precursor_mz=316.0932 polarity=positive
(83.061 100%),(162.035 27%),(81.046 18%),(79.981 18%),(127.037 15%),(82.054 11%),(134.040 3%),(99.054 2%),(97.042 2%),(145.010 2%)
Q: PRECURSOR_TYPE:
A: [M+H]+
Q: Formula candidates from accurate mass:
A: C11H9F4N7 (+1.2 ppm), C13H15F2N3O2S (+2.0 ppm), C9H15F2N3O7 (-6.0 ppm), C15H14ClN5O (-8.8 ppm); 52 CHNOPSFCl formulas within 10 ppm
Q: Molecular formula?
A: C13H15F2N3O2S
Q: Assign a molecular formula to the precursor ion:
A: C13H16F2N3O2S+
Q: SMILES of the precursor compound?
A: Cn1nccc1S(=O)(=O)NC(C)(C)c1ccc(F)c(F)c1
Q: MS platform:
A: Bruker timsTOF Pro 2
Q: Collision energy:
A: 60 eV
Q: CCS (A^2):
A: 162.1
